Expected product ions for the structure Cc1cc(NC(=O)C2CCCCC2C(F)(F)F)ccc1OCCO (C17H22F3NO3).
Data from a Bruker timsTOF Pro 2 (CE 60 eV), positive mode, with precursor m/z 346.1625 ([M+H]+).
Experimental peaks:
ions <- data.frame(mz_array = c(111.061, 109.047, 122.061, 131.067, 123.069, 91.055, 77.040, 79.055, 106.066, 107.050, 124.076, 103.036, 95.030, 94.066, 77.021, 134.061),
  intensity_array = c(100, 94, 65, 57, 45, 34, 21, 16, 16, 15, 13, 11, 10, 9, 7, 6),
  ion = c("C7H8F+", NA, "C7H8NO+", "C7H9F2+", NA, NA, NA, NA, "C7H8N+", "C7H7O+", "C7H10NO+", "C5H5F2+", NA, "C6H8N+", "C3H3F2+", NA))
